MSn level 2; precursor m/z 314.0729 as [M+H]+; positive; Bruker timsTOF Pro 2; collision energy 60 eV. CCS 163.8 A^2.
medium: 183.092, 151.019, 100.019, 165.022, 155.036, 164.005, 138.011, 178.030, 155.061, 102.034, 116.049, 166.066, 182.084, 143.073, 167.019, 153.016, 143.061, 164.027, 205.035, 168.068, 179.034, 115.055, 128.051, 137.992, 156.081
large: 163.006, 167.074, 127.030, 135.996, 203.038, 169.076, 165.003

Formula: C13H16ClN3O2S
Smiles: CS(=O)(=O)NC1CCCN(c2c(Cl)cccc2C#N)C1
